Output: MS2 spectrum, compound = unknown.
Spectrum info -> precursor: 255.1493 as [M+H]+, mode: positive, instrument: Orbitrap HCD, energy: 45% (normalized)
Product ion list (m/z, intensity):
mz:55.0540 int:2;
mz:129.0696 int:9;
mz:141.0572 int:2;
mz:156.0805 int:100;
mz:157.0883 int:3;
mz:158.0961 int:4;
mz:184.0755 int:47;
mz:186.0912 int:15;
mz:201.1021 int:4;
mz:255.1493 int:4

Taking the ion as [M+H]+, the neutral mass is 255.1493 - 1.0073 = 254.1420 Da.
5 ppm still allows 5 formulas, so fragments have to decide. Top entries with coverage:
C16H18N2O +0.4 ppm, 100%
C6H16F2N8O +2.0 ppm, 98%
C8H22N4O3S +3.0 ppm, 91%
Rather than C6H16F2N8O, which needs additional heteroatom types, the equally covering C16H18N2O is selected (+0.4 ppm, RDBE 9).
So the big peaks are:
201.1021 C12H13N2O+, loss of C4H6
186.0912 C12H12NO+, loss of C4H7N
184.0755 C12H10NO+, loss of C4H9N
158.0961 C11H12N+, loss of C5H7NO
157.0883 C11H11N+, loss of C5H8NO
156.0805 C11H10N+, loss of C5H9NO
Interpreted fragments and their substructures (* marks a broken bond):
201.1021 *NC(=O)c1cc2cc(C)ccc2nc1C
186.0912 *C(=O)c1cc2cc(C)ccc2nc1C
184.0755 *C(=O)c1cc2cc(C)ccc2nc1C
158.0961 *c1cc2cc(C)ccc2nc1C
The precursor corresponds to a C16H18N2O species with structure Cc1ccc2nc(C)c(C(=O)NCC3CC3)cc2c1.
